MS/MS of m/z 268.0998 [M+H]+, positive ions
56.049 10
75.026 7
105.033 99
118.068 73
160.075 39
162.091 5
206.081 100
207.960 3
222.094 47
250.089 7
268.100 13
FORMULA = C13H17NO3S
DIAGNOSTIC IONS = 105.033 = benzoyl
SMILES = CCSCCC(NC(=O)c1ccccc1)C(=O)O
INSTRUMENT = Orbitrap ID-X
COLLISION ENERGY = NCE 15
